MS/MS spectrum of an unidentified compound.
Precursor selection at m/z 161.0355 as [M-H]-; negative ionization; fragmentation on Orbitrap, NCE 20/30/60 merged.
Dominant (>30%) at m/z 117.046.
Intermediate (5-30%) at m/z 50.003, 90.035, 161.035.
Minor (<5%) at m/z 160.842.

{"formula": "C8H6N2O2", "smiles": "O=C(O)c1ccc2cn[nH]c2c1", "name": "1H-Indazole-6-carboxylic acid"}
